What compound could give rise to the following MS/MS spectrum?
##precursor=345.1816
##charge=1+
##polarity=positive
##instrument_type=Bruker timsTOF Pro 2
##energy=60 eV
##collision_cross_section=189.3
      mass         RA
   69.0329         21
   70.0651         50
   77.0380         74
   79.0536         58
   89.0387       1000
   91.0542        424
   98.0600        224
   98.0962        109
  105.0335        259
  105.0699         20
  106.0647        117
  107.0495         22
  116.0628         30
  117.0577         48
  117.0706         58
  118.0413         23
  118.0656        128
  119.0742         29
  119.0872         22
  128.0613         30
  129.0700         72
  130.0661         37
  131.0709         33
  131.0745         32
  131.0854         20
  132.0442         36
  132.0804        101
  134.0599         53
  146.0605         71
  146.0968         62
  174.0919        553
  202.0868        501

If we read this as [M+H]+, the neutral should be 345.1816 - 1.0073 = 344.1743 Da.
Exam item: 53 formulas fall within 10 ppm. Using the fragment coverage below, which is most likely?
C20H20N6 -1.8 ppm, 88%
C19H24N2O4 +2.1 ppm, 100%
C17H21FN6O -5.1 ppm, 99%
Most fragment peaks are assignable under C19H24N2O4, so it is kept (+2.1 ppm, RDBE 9).
Peak-by-peak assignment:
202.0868 C12H12NO2+, loss of C7H13NO2
174.0919 C11H12NO+, loss of C8H13NO3
118.0656 C8H8N+, loss of C11H17NO4
106.0647 C7H8N+, loss of C12H17NO4
105.0335 C7H5O+, loss of C12H20N2O3; benzoyl
98.0962 C6H12N+, loss of C13H13NO4
98.0600 C5H8NO+, loss of C14H17NO3
91.0542 C7H7+, loss of C12H18N2O4; benzyl/tropylium
89.0387 C7H5+, loss of C12H20N2O4
Likely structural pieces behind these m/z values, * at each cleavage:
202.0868 *C(=O)c1ccc(CN2CCCC2=O)cc1
174.0919 *c1ccc(CN2CCCC2=O)cc1
105.0335 *C(=O)c1ccc(*)cc1
98.0962 *NC1(*)CCCCC1
Result: 1-{4-[(2-oxopyrrolidin-1-yl)methyl]benzamido}cyclohexane-1-carboxylic acid | C19H24N2O4 | c1cc(C(=O)NC2(C(=O)O)CCCCC2)ccc1CN1CCCC1=O
